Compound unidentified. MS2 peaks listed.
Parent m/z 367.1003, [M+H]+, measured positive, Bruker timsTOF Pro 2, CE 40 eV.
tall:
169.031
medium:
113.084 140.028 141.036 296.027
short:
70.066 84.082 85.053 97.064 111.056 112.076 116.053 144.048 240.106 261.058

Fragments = 296.027 C12H11ClN3O2S+, 144.048 C6H10NOS+, 140.028 C5H6N3S+, 116.053 C5H10NS+, 84.082 C5H10N+
Neutral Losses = C4H9N (pyrrolidine) to 296.027
Formula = C16H19ClN4O2S
Smiles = Cn1c(COc2ccccc2Cl)nnc1SCC(=O)N1CCCC1
Name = 2-({5-[(2-chlorophenoxy)methyl]-4-methyl-4H-1,2,4-triazol-3-yl}sulfanyl)-1-(pyrrolidin-1-yl)ethan-1-one
